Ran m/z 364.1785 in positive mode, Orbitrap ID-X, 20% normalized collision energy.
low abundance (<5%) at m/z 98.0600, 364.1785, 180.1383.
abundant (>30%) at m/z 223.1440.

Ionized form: [M+H]+
Provide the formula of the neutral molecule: C19H26ClN3O2
What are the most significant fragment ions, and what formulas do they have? 223.1440 C12H19N2O2+
Double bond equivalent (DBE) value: 8
What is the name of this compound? N-(5-CHLORO-2-METHYLPHENYL)-4-[2-OXO-2-(PYRROLIDIN-1-YL)ETHYL]PIPERIDINE-1-CARBOXAMIDE
Propose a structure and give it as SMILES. Cc1ccc(Cl)cc1NC(=O)N1CCC(CC(=O)N2CCCC2)CC1
